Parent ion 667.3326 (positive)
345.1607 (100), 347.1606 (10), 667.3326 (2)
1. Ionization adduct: [2M+Na]+
2. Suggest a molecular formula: C17H26N2O2S
3. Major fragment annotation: 345.1607 C17H26N2NaO2S+
4. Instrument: Bruker timsTOF Pro 2
5. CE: stepped 20/40/60 eV
6. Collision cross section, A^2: 248.2
